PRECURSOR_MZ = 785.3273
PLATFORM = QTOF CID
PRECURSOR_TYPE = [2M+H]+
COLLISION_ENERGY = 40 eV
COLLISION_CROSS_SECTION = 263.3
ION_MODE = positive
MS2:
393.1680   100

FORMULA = C20H20N6O3
